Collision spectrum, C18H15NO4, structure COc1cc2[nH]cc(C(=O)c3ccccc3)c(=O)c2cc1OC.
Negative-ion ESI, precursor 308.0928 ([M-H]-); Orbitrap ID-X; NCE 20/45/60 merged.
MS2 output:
m/e = 250.050, 263.058, 264.066, 278.045, 292.061, 293.068, 308.092
Abund = 76, 2, 14, 33, 35, 25, 100
